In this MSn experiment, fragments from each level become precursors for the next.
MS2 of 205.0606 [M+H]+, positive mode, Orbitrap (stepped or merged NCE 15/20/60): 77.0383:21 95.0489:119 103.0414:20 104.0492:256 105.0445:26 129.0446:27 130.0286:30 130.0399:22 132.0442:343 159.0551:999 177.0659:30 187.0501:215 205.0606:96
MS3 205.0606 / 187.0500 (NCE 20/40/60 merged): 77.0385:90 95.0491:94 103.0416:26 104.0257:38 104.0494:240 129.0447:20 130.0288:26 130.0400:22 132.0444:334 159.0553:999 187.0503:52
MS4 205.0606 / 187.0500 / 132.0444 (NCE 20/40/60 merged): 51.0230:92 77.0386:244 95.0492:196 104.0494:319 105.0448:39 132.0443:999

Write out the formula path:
C10H9N2O3+, minus H2O gives C10H7N2O2+, minus C2HNO gives C8H6NO+
{"formula": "C10H8N2O3", "smiles": "c1cccc2cnn(CC(=O)O)c(=O)c12"}
